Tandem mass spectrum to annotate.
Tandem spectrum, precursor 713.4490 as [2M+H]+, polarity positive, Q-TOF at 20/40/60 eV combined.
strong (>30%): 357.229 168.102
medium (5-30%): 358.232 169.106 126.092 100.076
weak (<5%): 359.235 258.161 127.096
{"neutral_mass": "356.2212", "formula": "C20H28N4O2", "rdbe": "9", "smiles": "CC(CC(=O)Nc1ccc2[nH]c(C(C)(C)C)nc2c1)N1CCCCC1=O", "name": "N-(2-tert-butyl-1H-1,3-benzodiazol-5-yl)-3-(2-oxopiperidin-1-yl)butanamide"}
